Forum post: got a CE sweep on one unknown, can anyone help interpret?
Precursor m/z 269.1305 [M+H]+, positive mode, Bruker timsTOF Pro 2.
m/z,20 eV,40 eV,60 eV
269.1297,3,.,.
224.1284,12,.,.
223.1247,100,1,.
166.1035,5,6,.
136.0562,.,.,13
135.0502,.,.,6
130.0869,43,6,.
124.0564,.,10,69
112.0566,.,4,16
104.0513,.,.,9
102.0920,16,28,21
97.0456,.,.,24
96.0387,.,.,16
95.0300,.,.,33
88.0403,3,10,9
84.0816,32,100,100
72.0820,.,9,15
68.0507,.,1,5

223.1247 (C12H16FN2O+) is most intense at low collision energy but is overtaken by 84.0816 (C5H10N+) at high collision energy.
Fragments: 223.1247 C12H16FN2O+, 136.0562 C8H7FN+, 130.0869 C6H12NO2+, 124.0564 C7H7FN+, 112.0566 C6H7FN+, 102.0920 C5H12NO+, 97.0456 C6H6F+, 96.0387 C6H5F+
Formula: C13H17FN2O3
Smiles: CCCC(NCC(=O)Nc1cccc(F)c1)C(=O)O
Name: 2-({[(3-fluorophenyl)carbamoyl]methyl}amino)pentanoic acid
